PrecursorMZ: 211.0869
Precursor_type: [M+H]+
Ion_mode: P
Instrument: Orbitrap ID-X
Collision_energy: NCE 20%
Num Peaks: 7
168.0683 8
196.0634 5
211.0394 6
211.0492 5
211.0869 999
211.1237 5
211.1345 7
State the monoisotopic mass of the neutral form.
210.0793
Suggest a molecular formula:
C13H10N2O
